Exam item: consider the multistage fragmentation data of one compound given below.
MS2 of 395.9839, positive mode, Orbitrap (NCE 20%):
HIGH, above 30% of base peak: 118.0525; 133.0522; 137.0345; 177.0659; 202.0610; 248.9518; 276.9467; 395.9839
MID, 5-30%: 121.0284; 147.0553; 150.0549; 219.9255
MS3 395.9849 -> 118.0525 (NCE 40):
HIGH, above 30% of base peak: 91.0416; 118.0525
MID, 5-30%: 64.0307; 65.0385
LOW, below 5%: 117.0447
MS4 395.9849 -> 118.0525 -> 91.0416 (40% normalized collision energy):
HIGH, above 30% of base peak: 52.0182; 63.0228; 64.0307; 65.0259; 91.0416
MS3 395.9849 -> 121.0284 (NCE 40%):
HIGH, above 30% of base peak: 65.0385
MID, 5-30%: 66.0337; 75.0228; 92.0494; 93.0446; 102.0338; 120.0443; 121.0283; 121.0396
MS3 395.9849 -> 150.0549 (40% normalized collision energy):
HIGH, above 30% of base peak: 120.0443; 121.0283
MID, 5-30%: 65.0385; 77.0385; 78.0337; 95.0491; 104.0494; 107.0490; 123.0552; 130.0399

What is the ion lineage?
C14H11IN3O3+ -(C6H3IN2O)-> C8H8NO2+
- Adduct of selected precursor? [M+H]+
- What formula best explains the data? C14H10IN3O3
- Please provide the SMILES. c1cccc(OCC(=O)NN=Cc2ccc(I)o2)c1C#N
